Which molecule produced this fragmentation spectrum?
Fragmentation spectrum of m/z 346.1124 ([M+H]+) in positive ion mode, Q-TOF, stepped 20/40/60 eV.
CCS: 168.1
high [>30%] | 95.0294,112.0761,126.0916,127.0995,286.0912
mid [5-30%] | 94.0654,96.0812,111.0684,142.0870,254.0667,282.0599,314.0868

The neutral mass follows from [M+H]+ as 346.1124 - 1.0073 = 345.1051 Da.
Elemental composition C15H20FNO5S (+1.5 ppm, RDBE 6), picked from 73 formulas within 10 ppm.
Main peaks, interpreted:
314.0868 C14H17FNO4S+, loss of methanol (CH4O)
286.0912 C13H17FNO3S+, loss of C2H4O2
282.0599 C13H13FNO3S+, loss of C2H8O2
127.0995 C7H13NO+, loss of C8H8FO4S
126.0916 C7H12NO+, loss of C8H9FO4S
112.0761 C6H10NO+, loss of C9H11FO4S
96.0812 C6H10N+, loss of C9H11FO5S
95.0294 C6H4F+, loss of C9H17NO5S
94.0654 C6H8N+, loss of C9H13FO5S
Compound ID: methyl 1-(3-fluorobenzenesulfonyl)-2-(methoxymethyl)piperidine-2-carboxylate; molecular formula C15H20FNO5S; SMILES COCC1(C(=O)OC)CCCCN1S(=O)(=O)c1cccc(F)c1
